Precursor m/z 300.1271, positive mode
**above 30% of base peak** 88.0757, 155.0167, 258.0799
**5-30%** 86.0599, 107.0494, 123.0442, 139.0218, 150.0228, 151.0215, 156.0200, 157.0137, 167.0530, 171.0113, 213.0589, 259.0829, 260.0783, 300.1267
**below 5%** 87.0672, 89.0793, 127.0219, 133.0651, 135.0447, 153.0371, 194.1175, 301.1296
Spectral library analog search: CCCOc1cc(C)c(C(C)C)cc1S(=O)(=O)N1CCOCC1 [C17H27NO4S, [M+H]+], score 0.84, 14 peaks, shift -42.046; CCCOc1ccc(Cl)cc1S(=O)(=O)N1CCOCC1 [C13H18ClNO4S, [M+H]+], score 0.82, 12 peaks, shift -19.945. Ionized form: [M+H]+. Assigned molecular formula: C14H21NO4S. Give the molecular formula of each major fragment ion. 258.0799 C11H16NO4S+, 171.0113 C7H7O3S+, 155.0167 C7H7O2S+, 88.0757 C4H10NO+, 86.0599 C4H8NO+. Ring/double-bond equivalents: 5. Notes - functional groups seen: sulfonamide; benzene ring; morpholine. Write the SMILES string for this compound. CCCOc1ccc(C)cc1S(=O)(=O)N1CCOCC1. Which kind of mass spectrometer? Bruker timsTOF Pro 2. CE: 20 eV. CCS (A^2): 161.7.
